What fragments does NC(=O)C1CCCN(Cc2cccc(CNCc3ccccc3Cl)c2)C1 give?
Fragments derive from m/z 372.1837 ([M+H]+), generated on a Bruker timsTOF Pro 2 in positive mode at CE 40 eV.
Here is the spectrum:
**BIG PEAKS (>30%)** 105.070
**MID-SIZE PEAKS (5-30%)** 79.055 / 231.150
**SMALL PEAKS (<5%)** 77.040 / 103.055 / 186.128 / 216.139 / 244.089 / 355.158
